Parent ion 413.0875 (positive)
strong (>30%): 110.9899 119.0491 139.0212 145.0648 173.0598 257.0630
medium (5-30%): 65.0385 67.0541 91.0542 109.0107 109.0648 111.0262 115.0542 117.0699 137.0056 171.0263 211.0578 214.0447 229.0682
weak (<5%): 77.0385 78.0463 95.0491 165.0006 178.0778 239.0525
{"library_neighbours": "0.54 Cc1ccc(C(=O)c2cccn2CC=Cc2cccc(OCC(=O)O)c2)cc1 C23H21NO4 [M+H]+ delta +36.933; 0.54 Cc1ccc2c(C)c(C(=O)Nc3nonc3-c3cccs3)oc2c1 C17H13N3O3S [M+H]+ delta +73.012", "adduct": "[M+H]+", "formula": "C22H20O4S2", "smiles": "Cc1ccc(C(=O)C(CC(=O)c2ccsc2)S(=O)(=O)c2ccc(C)cc2)cc1", "instrument": "Orbitrap ID-X, MSn scans merged into one pseudo-MS2", "collision_energy": "stepped or merged NCE 15/20/40/60"}
